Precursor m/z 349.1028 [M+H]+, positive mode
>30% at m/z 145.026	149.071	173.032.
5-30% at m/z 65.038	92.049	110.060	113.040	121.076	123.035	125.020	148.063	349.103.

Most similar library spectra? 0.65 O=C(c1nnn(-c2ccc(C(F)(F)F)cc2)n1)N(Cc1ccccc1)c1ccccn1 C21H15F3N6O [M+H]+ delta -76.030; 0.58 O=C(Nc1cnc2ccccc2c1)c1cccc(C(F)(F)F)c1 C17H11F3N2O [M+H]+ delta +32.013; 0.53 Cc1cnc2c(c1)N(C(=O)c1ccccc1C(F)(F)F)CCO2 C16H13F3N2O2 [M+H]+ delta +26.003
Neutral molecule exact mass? 348.0946
Which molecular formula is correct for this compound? C15H11F3N6O
What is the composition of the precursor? C15H12F3N6O+
Give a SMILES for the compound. Cc1cccc(NC(=O)c2nnn(-c3ccc(C(F)(F)F)cc3)n2)n1
Which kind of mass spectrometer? Orbitrap ID-X, MSn scans merged into one pseudo-MS2
Energy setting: merged NCE 15/20/40/60
